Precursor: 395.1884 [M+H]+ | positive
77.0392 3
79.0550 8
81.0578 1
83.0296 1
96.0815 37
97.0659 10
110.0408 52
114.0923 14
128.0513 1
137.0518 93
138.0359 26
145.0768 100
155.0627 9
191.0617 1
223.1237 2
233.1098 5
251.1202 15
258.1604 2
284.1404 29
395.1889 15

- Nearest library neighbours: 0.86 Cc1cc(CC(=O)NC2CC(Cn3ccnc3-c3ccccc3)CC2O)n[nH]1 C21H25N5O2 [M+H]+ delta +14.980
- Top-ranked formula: C22H23FN4O2
- Sum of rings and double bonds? 13
- Top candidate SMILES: c1ccccc1-c1nccn1CC1CC(O)C(NC(=O)Cc2ccc(F)cn2)C1
- Which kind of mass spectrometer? Bruker timsTOF Pro 2
- CE: 40 eV
- CCS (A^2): 196.5
